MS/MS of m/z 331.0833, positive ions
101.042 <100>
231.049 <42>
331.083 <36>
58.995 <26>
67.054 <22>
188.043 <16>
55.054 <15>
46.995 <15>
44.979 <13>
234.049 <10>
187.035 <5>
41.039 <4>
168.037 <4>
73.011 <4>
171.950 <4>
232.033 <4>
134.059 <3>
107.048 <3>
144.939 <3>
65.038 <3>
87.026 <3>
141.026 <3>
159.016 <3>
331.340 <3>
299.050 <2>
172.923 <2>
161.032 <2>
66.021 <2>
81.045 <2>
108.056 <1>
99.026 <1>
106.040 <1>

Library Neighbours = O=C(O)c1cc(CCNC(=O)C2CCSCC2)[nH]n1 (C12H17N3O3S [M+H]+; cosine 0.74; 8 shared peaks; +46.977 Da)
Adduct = [M+H]+
Candidate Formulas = C13H13F3N4OS (-0.6 ppm), C12H15ClF4N2O2 (+0.6 ppm), C10H12ClFN8O2 (+1.4 ppm), C8H17ClFN6O3P (-3.7 ppm), C10H20ClN2O6P (+3.9 ppm); 43 CHNOPSFCl formulas within 5 ppm
Formula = C13H13F3N4OS
Precursor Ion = C13H14F3N4OS+
Fragments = 231.049 C8H6F3N4O+, 188.043 C7H5F3N3+, 101.042 C5H9S+, 67.054 C5H7+, 58.995 C2H3S+
Rdbe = 8
Groups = amide; thioether; imidazole; trifluoromethyl
Smiles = O=C(NC1CCCSC1)c1nc(C(F)(F)F)n2ccncc12
Instrument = Orbitrap ID-X, MSn scans merged into one pseudo-MS2
Collision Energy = NCE 20/40/45/60 merged
